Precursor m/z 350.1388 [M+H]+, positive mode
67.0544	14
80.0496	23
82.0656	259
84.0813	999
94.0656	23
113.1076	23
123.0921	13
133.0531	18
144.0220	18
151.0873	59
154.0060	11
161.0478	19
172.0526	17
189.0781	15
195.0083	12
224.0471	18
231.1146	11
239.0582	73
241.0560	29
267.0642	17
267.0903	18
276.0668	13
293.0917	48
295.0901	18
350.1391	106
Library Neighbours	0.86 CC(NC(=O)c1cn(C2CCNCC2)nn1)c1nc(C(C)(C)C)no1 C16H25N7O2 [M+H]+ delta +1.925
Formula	C16H20ClN5O2
Rdbe	9
Groups	amide, secondary amine, benzene ring, piperidine, aryl chloride
Smiles	CCOc1c(Cl)cccc1NC(=O)c1cn(C2CCNCC2)nn1
Name	N-(3-chloro-2-ethoxyphenyl)-1-(piperidin-4-yl)-1H-1,2,3-triazole-4-carboxamide
Instrument	Bruker timsTOF Pro 2
Collision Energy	stepped 20/40/60 eV
Ccs	196.5
